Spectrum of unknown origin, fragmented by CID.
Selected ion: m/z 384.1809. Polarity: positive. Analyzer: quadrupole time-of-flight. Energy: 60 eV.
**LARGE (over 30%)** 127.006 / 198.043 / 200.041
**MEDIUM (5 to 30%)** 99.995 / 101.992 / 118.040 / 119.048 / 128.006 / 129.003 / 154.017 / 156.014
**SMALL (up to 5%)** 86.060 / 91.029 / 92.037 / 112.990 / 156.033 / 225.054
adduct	[M+H]+
precursor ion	C17H27ClN5O3+
formula	C17H26ClN5O3
groups	amide, aniline nitrogen, morpholine, pyrimidine, aryl chloride
smiles	CC(C)CC(NC(=O)c1nc(N2CCOCC2)ncc1Cl)C(=O)N(C)C
